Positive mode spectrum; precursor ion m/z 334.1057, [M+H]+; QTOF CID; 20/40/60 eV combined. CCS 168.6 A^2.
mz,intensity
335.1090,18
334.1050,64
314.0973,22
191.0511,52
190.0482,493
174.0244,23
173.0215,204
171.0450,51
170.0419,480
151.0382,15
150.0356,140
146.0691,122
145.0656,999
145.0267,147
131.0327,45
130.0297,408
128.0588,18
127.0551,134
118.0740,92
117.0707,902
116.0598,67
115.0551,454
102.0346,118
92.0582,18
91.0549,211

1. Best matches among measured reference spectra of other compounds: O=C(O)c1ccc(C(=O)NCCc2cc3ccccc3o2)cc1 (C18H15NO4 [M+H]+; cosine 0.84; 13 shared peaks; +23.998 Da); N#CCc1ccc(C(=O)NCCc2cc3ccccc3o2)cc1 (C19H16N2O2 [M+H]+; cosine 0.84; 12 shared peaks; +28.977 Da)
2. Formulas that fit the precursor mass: C15H24ClNOS2 (-1.1 ppm), C18H14F3NO2 (+2.3 ppm), C13H15ClF3N5 (+4.9 ppm); 73 CHNOPSFCl formulas within 10 ppm
3. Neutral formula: C18H14F3NO2
4. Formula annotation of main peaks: 190.0482 C8H7F3NO+; 173.0215 C8H4F3O+; 145.0267 C7H4F3+
5. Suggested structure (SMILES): O=C(NCCc1cc2ccccc2o1)c1ccccc1C(F)(F)F
